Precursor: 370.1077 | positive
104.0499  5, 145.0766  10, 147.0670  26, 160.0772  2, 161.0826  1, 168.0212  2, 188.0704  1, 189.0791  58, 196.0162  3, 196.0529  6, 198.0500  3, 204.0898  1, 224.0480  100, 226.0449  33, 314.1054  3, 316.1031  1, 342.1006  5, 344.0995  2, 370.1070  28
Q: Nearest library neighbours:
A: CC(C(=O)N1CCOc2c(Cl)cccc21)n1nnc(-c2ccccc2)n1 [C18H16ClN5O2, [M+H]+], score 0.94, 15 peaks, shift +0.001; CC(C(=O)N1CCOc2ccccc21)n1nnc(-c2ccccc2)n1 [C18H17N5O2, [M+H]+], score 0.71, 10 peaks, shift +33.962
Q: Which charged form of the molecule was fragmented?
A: [M+H]+
Q: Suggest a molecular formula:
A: C18H16ClN5O2
Q: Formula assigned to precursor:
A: C18H17ClN5O2+
Q: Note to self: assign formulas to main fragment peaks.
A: 224.0480 C11H11ClNO2+; 196.0529 C10H11ClNO+; 147.0670 C7H7N4+; 104.0499 C7H6N+
Q: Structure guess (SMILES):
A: CC(C(=O)N1CCOc2ccc(Cl)cc21)n1nnc(-c2ccccc2)n1
Q: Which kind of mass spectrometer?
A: Bruker timsTOF Pro 2
Q: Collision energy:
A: 20 eV
Q: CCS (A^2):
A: 188.1
